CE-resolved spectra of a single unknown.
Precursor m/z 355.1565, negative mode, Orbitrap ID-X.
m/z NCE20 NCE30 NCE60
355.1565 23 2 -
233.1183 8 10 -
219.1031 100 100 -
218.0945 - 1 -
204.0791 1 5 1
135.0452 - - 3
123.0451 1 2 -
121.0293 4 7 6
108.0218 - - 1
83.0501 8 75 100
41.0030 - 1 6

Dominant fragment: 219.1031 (C13H15O3-) at low energy, 83.0501 (C5H7O-) at high energy.
How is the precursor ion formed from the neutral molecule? [M-H]-. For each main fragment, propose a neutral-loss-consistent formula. 233.1183 C14H17O3-, 219.1031 C13H15O3-, 83.0501 C5H7O-. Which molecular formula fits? C21H24O5. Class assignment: Phenylpropanoids and polyketides > Diarylheptanoids. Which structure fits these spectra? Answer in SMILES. c1(CCC=CC(=O)CCc2ccc(O)c(OC)c2)ccc(O)c(OC)c1. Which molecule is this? Gingerenone A.
